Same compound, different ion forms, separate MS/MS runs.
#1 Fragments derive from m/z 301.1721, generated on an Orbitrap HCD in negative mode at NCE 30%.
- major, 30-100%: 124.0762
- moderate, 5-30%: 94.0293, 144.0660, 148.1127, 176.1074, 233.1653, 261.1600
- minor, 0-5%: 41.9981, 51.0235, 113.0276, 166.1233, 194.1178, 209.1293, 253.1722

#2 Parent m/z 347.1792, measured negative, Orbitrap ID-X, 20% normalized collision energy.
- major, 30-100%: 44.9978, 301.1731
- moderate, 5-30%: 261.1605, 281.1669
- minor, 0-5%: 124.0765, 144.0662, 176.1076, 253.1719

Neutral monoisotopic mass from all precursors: 302.1794 from 301.1721 as [M-H]-; 302.1810 from 347.1792 as [M+HCOO]-.
{"formula": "C15H24F2N2O2", "fragments": "from the [M-H]- precursor, 261.1600 C15H21N2O2-, 176.1074 C11H14NO-, 148.1127 C10H14N-, 124.0762 C7H10NO-, 94.0293 C5H4NO-", "smiles": "CC(C)NC(=O)C1CCCC(NC(=O)C2C(C)C2(F)F)C1"}
